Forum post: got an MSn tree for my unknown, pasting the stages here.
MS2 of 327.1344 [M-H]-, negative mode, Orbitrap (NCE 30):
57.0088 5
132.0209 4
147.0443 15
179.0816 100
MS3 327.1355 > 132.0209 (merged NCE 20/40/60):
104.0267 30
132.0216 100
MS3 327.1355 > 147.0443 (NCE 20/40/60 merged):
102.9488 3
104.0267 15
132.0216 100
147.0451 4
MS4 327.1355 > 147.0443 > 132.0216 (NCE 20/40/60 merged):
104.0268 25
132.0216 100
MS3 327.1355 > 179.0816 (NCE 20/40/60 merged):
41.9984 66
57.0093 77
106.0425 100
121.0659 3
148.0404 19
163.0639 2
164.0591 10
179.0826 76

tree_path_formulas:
C18H19N2O4- -(C10H15N2O2)-> C8H4O2-
C18H19N2O4- -(C9H12N2O2)-> C9H7O2- -(CH3)-> C8H4O2-
C18H19N2O4- -(C9H8O2)-> C9H11N2O2-
FORMULA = C18H20N2O4
SMILES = C(C(=O)NNC(=O)Cc1ccc(OC)cc1)c1ccc(OC)cc1
